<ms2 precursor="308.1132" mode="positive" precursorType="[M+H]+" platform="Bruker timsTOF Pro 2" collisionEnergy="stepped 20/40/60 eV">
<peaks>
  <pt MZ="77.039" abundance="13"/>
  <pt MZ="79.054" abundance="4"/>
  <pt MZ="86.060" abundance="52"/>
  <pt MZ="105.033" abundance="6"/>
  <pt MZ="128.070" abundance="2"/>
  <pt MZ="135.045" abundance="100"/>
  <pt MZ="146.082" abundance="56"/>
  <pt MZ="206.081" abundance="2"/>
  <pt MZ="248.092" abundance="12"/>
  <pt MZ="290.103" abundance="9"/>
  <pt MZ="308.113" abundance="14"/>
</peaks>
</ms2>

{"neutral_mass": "307.1056", "formula": "C15H17NO6", "fragments": "290.103 C15H16NO5+; 248.092 C13H14NO4+; 146.082 C6H12NO3+; 135.045 C8H7O2+; 105.033 C7H5O+; 86.060 C4H8NO+; 79.054 C6H7+; 77.039 C6H5+", "rdbe": "8", "smiles": "O=C(O)CC1COCCN1C(=O)Cc1ccc2c(c1)OCO2"}
